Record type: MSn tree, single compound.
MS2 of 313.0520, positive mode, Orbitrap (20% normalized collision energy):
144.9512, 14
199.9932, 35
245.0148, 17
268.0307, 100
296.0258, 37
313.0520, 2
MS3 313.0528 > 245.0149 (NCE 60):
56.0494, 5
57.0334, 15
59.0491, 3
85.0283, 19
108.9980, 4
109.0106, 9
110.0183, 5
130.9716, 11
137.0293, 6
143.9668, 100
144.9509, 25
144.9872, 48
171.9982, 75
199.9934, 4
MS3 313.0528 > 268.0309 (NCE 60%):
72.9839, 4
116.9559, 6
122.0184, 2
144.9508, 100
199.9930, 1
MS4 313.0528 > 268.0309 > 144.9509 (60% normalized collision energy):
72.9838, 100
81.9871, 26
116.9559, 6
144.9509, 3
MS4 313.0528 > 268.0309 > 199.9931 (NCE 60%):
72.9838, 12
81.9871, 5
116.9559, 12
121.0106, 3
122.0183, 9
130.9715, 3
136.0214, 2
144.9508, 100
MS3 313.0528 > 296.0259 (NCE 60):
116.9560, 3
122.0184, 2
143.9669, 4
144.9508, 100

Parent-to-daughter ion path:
C12H14ClN4O2S+ -(C3H4N2)-> C9H10ClN2O2S+
C12H14ClN4O2S+ -(CH3NO)-> C11H11ClN3OS+ -(C6H9N3)-> C5H2ClOS+
C12H14ClN4O2S+ -(CH3NO)-> C11H11ClN3OS+ -(C3H4N2)-> C8H7ClNOS+
C12H14ClN4O2S+ -(H3N)-> C12H11ClN3O2S+
adduct	[M+H]+
formula	C12H13ClN4O2S
smiles	Clc1cscc1C(=O)NC(C)(Cn1cccn1)C(N)=O
